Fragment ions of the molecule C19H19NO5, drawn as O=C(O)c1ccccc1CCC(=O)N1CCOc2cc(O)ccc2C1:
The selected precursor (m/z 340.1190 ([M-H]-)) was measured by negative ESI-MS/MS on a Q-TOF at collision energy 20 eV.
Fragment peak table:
BEGIN PEAKS
340.1198/100 <C19H18NO5->
121.0297/97 <C7H5O2->
218.0829/37 <C12H12NO3->
174.0921/6 <C11H12NO->
END PEAKS
